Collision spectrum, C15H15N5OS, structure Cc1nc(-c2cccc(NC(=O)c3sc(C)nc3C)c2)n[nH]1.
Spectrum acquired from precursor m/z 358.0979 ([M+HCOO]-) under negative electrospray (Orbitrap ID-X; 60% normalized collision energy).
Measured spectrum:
199.0629, 100 (C10H7N4O-) | 156.0570, 7 (C9H6N3-) | 156.0332, 3 | 112.0228, 10 (C5H6NS-) | 70.9960, 75 | 41.9984, 4 (CNO-)
